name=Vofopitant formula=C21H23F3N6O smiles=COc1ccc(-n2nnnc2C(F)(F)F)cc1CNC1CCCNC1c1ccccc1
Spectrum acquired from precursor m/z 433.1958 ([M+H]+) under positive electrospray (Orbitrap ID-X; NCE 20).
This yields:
- major: 160.1121 [C11H14N+]	229.0590
- moderate: 84.0806 [C5H10N+]	177.1390 [C11H17N2+]
- minor: 189.1390 [C12H17N2+]
